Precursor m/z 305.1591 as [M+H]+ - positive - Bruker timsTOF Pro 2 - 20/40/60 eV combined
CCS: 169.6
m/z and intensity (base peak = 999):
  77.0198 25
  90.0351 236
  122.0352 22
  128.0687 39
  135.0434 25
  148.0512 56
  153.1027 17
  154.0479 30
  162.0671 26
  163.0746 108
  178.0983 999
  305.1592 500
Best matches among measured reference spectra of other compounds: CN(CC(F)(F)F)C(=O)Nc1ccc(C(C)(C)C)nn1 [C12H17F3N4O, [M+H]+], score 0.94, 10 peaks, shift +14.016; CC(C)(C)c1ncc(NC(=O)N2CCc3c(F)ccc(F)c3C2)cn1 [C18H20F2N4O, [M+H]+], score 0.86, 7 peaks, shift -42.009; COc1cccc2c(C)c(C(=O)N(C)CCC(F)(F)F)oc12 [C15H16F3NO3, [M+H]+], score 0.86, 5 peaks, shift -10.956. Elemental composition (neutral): C13H19F3N4O. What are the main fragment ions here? 178.0983 C9H12N3O+; 148.0512 C7H6N3O+; 128.0687 C4H9F3N+. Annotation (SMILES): n1nc(NC(=O)N(C)CCC(F)(F)F)ccc1C(C)(C)C.
